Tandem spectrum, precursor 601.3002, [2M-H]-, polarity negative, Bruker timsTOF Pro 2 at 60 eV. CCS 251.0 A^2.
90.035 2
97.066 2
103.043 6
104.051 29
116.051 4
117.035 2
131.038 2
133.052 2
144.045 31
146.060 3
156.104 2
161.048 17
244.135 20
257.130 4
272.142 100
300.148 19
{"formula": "C15H19N5O2", "precursor_ion": "C30H37N10O4-", "fragments": "300.148 C15H18N5O2-, 144.045 C9H6NO-, 116.051 C8H6N-, 104.051 C7H6N-, 103.043 C7H5N-", "groups": "amide, benzene ring", "smiles": "O=C(COC1CCCCC1)Nc1cccc(-c2nnn[nH]2)c1"}
